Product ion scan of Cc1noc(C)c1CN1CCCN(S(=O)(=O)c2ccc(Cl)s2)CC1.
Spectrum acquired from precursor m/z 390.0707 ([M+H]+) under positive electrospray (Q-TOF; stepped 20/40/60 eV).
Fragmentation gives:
idx	M/Z	norm. int.	Annotation
1	390.0714	20	C15H21ClN3O3S2+
2	281.0185	23	C9H14ClN2O2S2+
3	110.0608	100	C6H8NO+
4	98.0845	5	C5H10N2+
5	68.0498	35	C4H6N+
